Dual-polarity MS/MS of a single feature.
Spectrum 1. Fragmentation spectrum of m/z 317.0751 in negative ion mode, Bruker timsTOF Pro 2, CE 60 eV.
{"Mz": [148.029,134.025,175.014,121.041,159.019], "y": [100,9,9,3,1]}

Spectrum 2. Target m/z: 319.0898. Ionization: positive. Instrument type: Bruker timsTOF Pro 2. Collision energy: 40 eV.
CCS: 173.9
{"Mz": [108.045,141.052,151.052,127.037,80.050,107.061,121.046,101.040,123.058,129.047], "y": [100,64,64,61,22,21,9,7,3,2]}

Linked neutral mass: 318.0824 from 317.0751 as [M-H]-; 318.0825 from 319.0898 as [M+H]+
Formula: C16H12F2N2O3
Fragments: from the [M-H]- precursor, 175.014 C8H3N2O3-
Smiles: O=C(CCc1ccc(F)c(F)c1)Nc1ccc2oc(=O)[nH]c2c1
